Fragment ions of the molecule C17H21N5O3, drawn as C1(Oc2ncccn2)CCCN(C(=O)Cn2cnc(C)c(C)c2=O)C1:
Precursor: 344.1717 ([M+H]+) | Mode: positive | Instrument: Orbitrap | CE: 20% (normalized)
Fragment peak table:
mz                    relative abundance
-------------------------------------------
344.1728              63
248.1403              71
180.1134              114
165.0659              1000
84.0804               336
